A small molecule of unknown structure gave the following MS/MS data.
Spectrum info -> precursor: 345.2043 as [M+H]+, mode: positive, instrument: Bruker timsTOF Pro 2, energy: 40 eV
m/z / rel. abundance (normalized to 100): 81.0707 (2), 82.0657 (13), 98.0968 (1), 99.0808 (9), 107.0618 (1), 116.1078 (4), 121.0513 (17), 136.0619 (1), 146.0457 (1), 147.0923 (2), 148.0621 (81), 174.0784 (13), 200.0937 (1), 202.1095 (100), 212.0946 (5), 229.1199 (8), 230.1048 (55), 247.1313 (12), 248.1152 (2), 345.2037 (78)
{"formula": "C17H24N6O2", "groups": "amide; aniline nitrogen; piperidine", "smiles": "CC(NC(=O)C1CCN(c2ccc3nncn3n2)CC1)C1CCCO1"}
